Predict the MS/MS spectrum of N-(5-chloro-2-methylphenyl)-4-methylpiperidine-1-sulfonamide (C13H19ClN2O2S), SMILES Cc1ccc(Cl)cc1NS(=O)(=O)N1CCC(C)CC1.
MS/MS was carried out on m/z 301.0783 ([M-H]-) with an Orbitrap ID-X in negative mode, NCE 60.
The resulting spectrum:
m/z: 301.0793; Int: 6 = C13H18ClN2O2S- | m/z: 202.9816; Int: 7 = C7H6ClNO2S- | m/z: 162.0594; Int: 9 = C6H12NO2S- | m/z: 140.9989; Int: 12 | m/z: 140.0274; Int: 6 = C7H7ClN- | m/z: 139.0196; Int: 100 | m/z: 64.9701; Int: 34 = HO2S- | m/z: 63.9622; Int: 40 = O2S-
